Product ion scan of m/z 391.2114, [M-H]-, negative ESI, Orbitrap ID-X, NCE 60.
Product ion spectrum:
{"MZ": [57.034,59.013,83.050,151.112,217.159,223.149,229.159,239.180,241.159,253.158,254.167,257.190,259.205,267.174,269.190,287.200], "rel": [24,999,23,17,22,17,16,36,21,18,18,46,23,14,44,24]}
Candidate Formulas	C16H33N4O5P (-0.5 ppm), C22H32O6 (-3.1 ppm), C16H30F2N6OS (+4.3 ppm); 26 CHNOPSFCl formulas within 5 ppm
Formula	C22H32O6
Diagnostic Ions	59.013 = acetate or sugar cross-ring ion
Np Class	Terpenoids / Diterpenoids
Smiles	CC(=O)OCC(=CC(=O)O)CCC1C(C=O)=CC(O)C2C(C)(C)CCCC12C
Reported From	Acritopappus confertus
